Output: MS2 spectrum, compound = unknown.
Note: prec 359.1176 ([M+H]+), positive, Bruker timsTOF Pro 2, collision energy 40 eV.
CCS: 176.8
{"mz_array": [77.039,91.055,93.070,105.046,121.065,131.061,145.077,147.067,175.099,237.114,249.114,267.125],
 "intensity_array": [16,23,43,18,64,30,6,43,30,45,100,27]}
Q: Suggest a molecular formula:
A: C17H18N4O3S
Q: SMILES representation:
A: CCn1c(-c2ccccn2)nnc1S(=O)(=O)Cc1ccc(CO)cc1
